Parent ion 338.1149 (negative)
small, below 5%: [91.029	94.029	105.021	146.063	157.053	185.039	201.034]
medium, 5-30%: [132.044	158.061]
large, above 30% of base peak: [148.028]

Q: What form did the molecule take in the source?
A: [M-H]-
Q: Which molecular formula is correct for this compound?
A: C18H17N3O4
Q: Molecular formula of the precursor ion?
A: C18H16N3O4-
Q: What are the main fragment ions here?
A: 158.061 C10H8NO-, 148.028 C7H4N2O2-, 132.044 C8H6NO-
Q: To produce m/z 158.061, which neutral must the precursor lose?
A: C8H8N2O3
Q: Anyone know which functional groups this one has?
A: lactam, methoxy, aniline nitrogen, benzene ring
Q: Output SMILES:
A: COc1ccccc1N1CCC(Nc2ccc3oc(=O)[nH]c3c2)C1=O
Q: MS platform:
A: Bruker timsTOF Pro 2
Q: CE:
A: 60 eV
Q: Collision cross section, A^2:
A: 191.8
